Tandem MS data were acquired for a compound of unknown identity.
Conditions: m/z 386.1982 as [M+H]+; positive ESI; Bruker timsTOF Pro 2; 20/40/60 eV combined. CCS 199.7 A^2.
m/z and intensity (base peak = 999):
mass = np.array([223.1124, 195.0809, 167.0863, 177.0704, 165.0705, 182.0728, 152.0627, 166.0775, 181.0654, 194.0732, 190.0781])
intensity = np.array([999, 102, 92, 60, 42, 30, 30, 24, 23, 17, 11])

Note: [M+H]+ assumed; M = 386.1982 - 1.0073 = 385.1909 Da.
Accurate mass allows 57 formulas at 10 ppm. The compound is C23H23N5O (+1.7 ppm, 15 rings plus double bonds).
Assigned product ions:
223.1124 C16H15O+, loss of C7H9N5
195.0809 C14H11O+, loss of C9H13N5
177.0704 C14H9+, loss of C9H15N5O
167.0863 C13H11+, loss of C10H13N5O
165.0705 C13H9+, loss of C10H15N5O
Here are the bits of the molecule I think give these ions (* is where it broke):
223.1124 *C(c1ccccc1)c1ccc2c(c1)CCCO2
Formula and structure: C23H23N5O; CCn1cnc2c(NC(c3ccccc3)c3ccc4c(c3)CCCO4)ncnc21
